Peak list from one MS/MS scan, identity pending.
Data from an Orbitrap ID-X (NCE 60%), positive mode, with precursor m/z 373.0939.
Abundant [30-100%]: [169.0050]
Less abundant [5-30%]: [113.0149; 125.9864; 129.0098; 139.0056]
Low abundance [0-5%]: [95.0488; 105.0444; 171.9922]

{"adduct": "[M+H]+", "neutral_mass": "372.0877", "precursor_ion": "C19H18ClN2O4+", "fragments": "169.0050 C8H6ClO2+; 129.0098 C6H6ClO+; 125.9864 C6H3ClO+", "formula": "C19H17ClN2O4", "rdbe": "12", "groups": "amide, methoxy, benzene ring, aryl chloride", "smiles": "COc1cccc(-c2cc(CNC(=O)c3cc(Cl)ccc3OC)no2)c1"}
